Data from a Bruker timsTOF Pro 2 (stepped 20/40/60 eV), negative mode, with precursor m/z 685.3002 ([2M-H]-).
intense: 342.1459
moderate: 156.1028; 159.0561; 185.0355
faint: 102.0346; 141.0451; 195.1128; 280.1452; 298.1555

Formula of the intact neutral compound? C18H21N3O4
Determine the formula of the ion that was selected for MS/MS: C36H41N6O8-
Note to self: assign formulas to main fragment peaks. 342.1459 C18H20N3O4-, 298.1555 C17H20N3O2-, 185.0355 C10H5N2O2-, 159.0561 C9H7N2O-, 156.1028 C8H14NO2-
Connectivity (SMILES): O=C(O)CCC1CCCCN1C(=O)Cn1ncc2ccccc2c1=O
